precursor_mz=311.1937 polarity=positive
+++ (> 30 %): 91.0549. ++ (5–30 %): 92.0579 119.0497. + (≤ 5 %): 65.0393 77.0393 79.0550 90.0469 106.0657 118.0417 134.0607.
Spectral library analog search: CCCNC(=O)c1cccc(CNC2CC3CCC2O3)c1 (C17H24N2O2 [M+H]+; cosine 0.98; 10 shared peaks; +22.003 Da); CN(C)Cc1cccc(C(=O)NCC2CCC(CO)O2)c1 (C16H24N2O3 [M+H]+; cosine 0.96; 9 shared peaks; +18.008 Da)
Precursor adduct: [M+H]+
What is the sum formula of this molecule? C17H24F2N2O
Identify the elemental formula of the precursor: C17H25F2N2O+
Fragment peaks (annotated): 134.0607 C8H8NO+, 119.0497 C8H7O+, 90.0469 C7H6+
Top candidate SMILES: CCCNC(=O)c1cccc(CNC2CC(CF)(CF)C2)c1
MS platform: Bruker timsTOF Pro 2
Collision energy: 60 eV
Collision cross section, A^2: 184.3
